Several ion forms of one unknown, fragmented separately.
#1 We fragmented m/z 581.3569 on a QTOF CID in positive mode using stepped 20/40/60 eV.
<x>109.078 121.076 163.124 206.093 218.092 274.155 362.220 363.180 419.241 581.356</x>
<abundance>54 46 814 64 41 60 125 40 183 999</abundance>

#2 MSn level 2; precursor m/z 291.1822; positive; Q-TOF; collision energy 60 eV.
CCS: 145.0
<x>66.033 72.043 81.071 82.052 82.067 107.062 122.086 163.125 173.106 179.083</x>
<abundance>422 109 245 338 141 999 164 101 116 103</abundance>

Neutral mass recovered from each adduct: 290.1748 from 581.3569 as [2M+H]+, 290.1749 from 291.1822 as [M+H]+.
- Which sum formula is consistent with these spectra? C15H22N4O2
- Product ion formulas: from the [M+H]+ precursor, 122.086 C7H10N2+, 107.062 C6H7N2+, 82.067 C5H8N+, 82.052 C4H6N2+, 66.033 C4H4N+
- Please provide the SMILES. CC1(C)CN(C(=O)C2(O)CNC2)C1c1nccn1C1CC1
- Structure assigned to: 3-[2-(1-cyclopropyl-1H-imidazol-2-yl)-3,3-dimethylazetidine-1-carbonyl]azetidin-3-ol
